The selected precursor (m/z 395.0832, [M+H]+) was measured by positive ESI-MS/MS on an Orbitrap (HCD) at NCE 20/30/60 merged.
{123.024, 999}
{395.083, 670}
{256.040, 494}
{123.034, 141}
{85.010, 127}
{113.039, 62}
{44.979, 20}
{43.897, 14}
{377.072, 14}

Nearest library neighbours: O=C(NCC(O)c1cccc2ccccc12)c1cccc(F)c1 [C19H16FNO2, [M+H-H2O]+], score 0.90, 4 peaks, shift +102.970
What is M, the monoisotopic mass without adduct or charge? 394.0763
Which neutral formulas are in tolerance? C19H14F4N2OS (-0.9 ppm), C14H20FN2O6PS (-1.1 ppm), C17H19N2O5PS (+1.8 ppm), C15H26Cl2F2OS2 (-2.8 ppm), C14H17F3N4O2S2 (+3.6 ppm); 104 CHNOPSFCl formulas within 5 ppm
Give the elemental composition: C19H14F4N2OS
Structural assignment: C(F)(F)(F)c1ccc(-c2nc(CCNC(=O)c3ccc(F)cc3)cs2)cc1
